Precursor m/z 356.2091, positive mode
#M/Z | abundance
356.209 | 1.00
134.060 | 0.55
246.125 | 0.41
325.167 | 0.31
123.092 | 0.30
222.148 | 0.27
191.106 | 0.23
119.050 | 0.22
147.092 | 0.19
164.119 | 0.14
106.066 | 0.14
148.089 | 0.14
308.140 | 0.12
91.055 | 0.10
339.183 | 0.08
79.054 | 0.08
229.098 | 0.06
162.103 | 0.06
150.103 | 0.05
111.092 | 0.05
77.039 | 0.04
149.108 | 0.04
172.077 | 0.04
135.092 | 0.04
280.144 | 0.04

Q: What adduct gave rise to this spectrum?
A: [M+H]+
Q: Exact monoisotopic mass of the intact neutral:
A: 355.2008
Q: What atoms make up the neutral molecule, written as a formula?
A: C19H25N5O2
Q: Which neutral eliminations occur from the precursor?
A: CH5N (methylamine) to 325.167
Q: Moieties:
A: amide, lactam, secondary amine, benzene ring, pyrazole
Q: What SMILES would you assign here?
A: Cc1nn(C)c(C)c1C1C(NCc2cccc(C(N)=O)c2)CC(=O)N1C
Q: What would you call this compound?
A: 3-({[(2S,3R)-1-methyl-5-oxo-2-(1,3,5-trimethyl-1H-pyrazol-4-yl)pyrrolidin-3-yl]amino}methyl)benzamide
Q: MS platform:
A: Bruker timsTOF Pro 2
Q: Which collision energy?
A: 20/40/60 eV combined
Q: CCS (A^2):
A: 178.7
